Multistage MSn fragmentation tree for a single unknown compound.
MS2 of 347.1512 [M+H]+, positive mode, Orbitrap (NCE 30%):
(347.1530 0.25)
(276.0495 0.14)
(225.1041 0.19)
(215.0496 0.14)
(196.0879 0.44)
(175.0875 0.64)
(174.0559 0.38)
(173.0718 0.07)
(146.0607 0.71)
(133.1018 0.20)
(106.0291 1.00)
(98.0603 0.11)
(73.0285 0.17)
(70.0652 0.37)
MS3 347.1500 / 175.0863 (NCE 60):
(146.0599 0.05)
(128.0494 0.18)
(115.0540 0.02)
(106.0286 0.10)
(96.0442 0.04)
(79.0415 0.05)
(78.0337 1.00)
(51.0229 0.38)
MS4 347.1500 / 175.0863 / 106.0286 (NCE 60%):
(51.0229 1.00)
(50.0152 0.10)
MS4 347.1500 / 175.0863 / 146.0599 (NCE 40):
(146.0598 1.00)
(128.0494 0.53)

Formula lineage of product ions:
C20H19N4O2+, minus C10H8N2O gives C10H11N2O+, minus C4H7N gives C6H4NO+
C20H19N4O2+, minus C10H8N2O gives C10H11N2O+, minus CH3N gives C9H8NO+
Question: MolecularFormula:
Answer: C20H18N4O2
Question: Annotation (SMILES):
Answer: O=C(NC1CCN(C(=O)c2ccncc2)C1)c1ccc2ccccc2n1
